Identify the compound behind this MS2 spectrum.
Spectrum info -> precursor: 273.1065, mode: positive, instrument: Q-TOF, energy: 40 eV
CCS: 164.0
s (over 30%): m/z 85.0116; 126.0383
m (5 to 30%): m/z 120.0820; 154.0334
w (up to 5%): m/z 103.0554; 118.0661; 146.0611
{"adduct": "[M+H]+", "neutral_mass": "272.0983", "precursor_ion": "C15H17N2OS+", "fragments": "154.0334 C7H8NOS+; 146.0611 C9H8NO+; 126.0383 C6H8NS+; 120.0820 C8H10N+", "formula": "C15H16N2OS", "rdbe": "9", "groups": "amide, benzene ring, thiazole", "name": "1-(2,3-dihydro-1H-indol-1-yl)-2-(2,5-dimethyl-1,3-thiazol-4-yl)ethan-1-one", "smiles": "Cc1nc(CC(=O)N2CCc3ccccc32)c(C)s1"}
